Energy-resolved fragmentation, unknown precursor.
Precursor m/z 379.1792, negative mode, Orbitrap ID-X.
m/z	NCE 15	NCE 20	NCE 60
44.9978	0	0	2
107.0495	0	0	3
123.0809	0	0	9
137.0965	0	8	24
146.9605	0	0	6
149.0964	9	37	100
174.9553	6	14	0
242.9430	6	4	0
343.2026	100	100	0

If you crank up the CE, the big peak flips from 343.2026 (C20H27N2O3-) to 149.0964 (C10H13O-).
ADDUCT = [M+Cl]-
FRAGMENTS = 343.2026 C20H27N2O3-, 149.0964 C10H13O-, 137.0965 C9H13O-
FORMULA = C20H28N2O3
SMILES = O=C(COc1cc(C)ccc1C(C)C)NN=C1CC(=O)CC(C)(C)C1
